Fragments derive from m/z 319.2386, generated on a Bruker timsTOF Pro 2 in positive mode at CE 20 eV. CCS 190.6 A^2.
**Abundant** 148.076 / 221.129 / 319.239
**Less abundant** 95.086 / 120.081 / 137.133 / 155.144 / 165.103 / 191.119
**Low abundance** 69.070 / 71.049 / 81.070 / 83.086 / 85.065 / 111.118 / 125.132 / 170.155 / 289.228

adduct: [M+H]+
neutral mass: 318.2307
candidate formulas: C12H30N8S (-0.3 ppm), C19H30N2O2 (+1.9 ppm), C17H29F3N2 (+9.6 ppm); 10 CHNOPSFCl formulas within 10 ppm
formula: C19H30N2O2
fragments: 221.129 C12H17N2O2+; 191.119 C11H15N2O+; 165.103 C9H13N2O+; 155.144 C10H19O+; 148.076 C9H10NO+
name: N-methyl-4-({[2-(pentan-3-yl)oxan-4-yl]amino}methyl)benzamide
smiles: CCC(CC)C1CC(NCc2ccc(C(=O)NC)cc2)CCO1
